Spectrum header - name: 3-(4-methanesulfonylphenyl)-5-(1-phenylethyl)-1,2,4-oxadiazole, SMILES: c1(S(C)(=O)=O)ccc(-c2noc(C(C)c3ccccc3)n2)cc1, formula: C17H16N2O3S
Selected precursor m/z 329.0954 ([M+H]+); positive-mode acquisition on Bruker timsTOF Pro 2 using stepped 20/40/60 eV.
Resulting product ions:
# High [above 30% of base peak]
105.070 [C8H9+]
# Mid [5-30%]
77.039 [C6H5+] 79.055 [C6H7+] 103.055 [C8H7+]
# Low [below 5%]
197.039 329.096 [C17H17N2O3S+]
Collision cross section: 183.4
